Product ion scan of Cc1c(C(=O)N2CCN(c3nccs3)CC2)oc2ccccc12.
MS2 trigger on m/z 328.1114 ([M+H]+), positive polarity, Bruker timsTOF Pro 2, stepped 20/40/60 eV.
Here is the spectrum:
159.045;1.000 "C10H7O2+"
328.112;0.366 "C17H18N3O2S+"
103.055;0.222 "C8H7+"
196.055;0.088 "C8H10N3OS+"
77.040;0.085 "C6H5+"
131.050;0.035 "C9H7O+"
115.055;0.026 "C9H7+"
CCS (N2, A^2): 180.1
